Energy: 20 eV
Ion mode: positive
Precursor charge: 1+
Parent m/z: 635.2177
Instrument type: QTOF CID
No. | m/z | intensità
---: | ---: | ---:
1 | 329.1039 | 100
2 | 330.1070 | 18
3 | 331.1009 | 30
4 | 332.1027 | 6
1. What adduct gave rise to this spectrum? [2M+Na]+
2. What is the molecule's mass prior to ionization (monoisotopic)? 306.1135
3. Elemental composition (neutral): C16H19ClN2O2
4. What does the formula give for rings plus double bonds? 8
